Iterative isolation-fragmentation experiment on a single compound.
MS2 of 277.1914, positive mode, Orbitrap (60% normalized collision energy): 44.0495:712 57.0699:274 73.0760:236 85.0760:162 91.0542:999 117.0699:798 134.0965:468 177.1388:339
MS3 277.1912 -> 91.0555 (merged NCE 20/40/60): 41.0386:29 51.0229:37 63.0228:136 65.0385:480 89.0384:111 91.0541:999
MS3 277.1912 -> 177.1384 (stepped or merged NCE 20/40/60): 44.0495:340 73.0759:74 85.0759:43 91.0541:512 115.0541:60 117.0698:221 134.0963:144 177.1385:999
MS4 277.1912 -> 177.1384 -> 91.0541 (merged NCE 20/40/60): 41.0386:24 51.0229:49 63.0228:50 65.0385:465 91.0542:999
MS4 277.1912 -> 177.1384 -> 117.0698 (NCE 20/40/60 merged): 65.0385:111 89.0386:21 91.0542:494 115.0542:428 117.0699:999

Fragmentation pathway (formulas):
C16H25N2O2+ -(C5H8O2)-> C11H17N2+ -(C4H10N2)-> C7H7+
C16H25N2O2+ -(C5H8O2)-> C11H17N2+ -(C2H8N2)-> C9H9+
Question: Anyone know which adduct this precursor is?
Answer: [M+H]+
Question: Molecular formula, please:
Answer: C16H24N2O2
Question: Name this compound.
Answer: (S)-1-Boc-2-benzylpiperazine
Question: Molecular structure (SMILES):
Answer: CC(C)(C)OC(=O)N1CCNCC1Cc1ccccc1
